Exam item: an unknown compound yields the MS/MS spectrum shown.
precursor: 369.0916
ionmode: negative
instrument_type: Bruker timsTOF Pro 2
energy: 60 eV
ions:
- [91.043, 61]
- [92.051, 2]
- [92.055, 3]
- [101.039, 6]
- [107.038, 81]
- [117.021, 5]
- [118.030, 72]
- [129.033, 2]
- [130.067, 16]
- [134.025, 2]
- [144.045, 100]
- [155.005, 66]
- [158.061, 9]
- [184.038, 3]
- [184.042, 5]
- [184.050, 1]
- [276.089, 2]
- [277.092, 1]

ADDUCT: [M-H]-
NEUTRAL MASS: 370.0987
PRECURSOR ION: C19H17N2O4S-
FRAGMENTS: 155.005 C6H5NO2S-, 144.045 C9H6NO-, 118.030 C7H4NO-
FORMULA: C19H18N2O4S
RDBE: 12
GROUPS: amide; lactam; benzene ring
SMILES: C=C1c2ccccc2C(=O)N1CC(=O)Nc1ccc(S(=O)(=O)CC)cc1
